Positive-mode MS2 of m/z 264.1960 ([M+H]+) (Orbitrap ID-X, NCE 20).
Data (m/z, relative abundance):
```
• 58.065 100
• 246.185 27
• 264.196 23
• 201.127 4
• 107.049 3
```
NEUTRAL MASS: 263.1885
CANDIDATE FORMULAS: C16H25NO2 (+0.7 ppm), C9H25N7S (-1.9 ppm), C11H26ClN5 (+4.0 ppm); 4 CHNOPSFCl formulas within 5 ppm
FORMULA: C16H25NO2
NEUTRAL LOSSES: H2O (water) to 246.185
CLASS: Alcohols and polyols
NAME: Desvenlafaxine
SMILES: CN(C)CC(c1ccc(O)cc1)C1(O)CCCCC1
